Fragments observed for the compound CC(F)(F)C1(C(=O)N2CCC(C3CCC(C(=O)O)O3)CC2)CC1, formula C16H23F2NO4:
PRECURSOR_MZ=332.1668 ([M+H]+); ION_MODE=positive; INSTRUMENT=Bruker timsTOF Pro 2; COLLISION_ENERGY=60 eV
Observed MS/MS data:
85.045 100
91.054 42
77.039 31
113.040 30
87.045 29
69.034 23
65.039 23
79.055 23
93.070 20
108.081 20
67.055 16
119.085 15
94.066 13
95.050 13
81.070 11
115.055 11
